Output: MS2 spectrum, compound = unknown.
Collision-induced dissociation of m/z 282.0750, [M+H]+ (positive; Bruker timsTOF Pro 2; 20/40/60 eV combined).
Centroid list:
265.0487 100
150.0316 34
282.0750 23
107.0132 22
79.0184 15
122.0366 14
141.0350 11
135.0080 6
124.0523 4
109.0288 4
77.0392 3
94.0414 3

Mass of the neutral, [M+H]+ basis: 282.0750 - 1.0073 = 281.0677 Da
Of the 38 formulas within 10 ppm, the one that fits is C11H11F4NO3 (+0.8 ppm, RDBE 5).
Fragment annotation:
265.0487 C11H9F4O3+, loss of ammonia (H3N)
150.0316 C8H6O3+, loss of C3H6F4N
135.0080 C7H3O3+, loss of C4H9F4N
124.0523 C7H8O2+, loss of C4H4F4NO
122.0366 C7H6O2+, loss of C4H6F4NO
Best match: COc1ccc(OCC(F)(F)C(F)F)c(C(N)=O)c1 [C11H11F4NO3]
